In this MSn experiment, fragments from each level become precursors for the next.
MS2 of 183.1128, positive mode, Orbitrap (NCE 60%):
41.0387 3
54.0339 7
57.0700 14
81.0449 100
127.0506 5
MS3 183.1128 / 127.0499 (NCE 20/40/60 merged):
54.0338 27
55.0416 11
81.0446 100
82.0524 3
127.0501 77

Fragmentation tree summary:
C9H15N2O2+, minus C4H8 gives C5H7N2O2+
ADDUCT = [M+H]+
FORMULA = C9H14N2O2
SMILES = CC(C)(C)n1cc(CC(=O)O)cn1
